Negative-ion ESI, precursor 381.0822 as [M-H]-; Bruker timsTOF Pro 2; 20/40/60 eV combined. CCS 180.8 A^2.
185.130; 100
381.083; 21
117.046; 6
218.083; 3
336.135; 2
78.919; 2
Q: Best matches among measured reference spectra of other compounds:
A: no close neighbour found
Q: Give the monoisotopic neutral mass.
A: 382.0892
Q: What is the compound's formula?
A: C17H23BrN2O3
Q: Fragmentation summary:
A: 185.130 C9H17N2O2-
Q: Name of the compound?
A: 2-({1-[2-(2-bromophenyl)acetyl]piperidin-4-yl}(ethyl)amino)acetic acid
Q: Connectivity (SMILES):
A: CCN(CC(=O)O)C1CCN(C(=O)Cc2ccccc2Br)CC1
